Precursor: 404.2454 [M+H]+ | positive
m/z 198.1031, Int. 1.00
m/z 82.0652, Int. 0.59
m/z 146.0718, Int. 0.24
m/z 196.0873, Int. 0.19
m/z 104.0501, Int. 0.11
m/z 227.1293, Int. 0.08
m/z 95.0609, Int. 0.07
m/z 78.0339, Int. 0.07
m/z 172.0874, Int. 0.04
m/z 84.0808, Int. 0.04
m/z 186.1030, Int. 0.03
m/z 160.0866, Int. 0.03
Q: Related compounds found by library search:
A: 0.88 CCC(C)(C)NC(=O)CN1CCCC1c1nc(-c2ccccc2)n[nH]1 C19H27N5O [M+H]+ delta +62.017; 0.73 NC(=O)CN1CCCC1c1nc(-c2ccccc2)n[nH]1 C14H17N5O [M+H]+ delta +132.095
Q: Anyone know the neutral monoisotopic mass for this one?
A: 403.2372
Q: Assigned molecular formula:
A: C24H29N5O
Q: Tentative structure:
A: CCc1cccc(CC)c1NC(=O)CN1CCCC1c1nc(-c2ccccc2)n[nH]1
Q: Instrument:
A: Bruker timsTOF Pro 2
Q: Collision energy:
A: 60 eV
Q: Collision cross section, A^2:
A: 202.6
